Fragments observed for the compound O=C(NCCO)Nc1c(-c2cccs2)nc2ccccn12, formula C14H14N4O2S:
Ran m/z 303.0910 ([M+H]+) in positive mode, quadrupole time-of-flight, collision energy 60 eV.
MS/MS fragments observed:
78.035: 999
105.045: 112
122.006: 43
138.001: 85
155.061: 52
156.068: 42
181.064: 41
187.033: 413
189.049: 42
200.041: 189 [C11H8N2S+]
214.045: 45 [C11H8N3S+]
242.039: 122 [C12H8N3OS+]
CCS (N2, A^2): 167.5
